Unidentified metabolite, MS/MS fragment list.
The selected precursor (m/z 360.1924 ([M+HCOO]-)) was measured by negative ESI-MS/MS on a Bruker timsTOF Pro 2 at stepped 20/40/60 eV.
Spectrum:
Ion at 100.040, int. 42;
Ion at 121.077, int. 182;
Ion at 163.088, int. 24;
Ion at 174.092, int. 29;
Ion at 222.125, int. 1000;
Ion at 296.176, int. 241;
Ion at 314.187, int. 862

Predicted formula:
C18H25N3O2
Molecular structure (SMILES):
Cc1n[nH]c(C)c1C(C)CC(=O)NCC(O)Cc1ccccc1
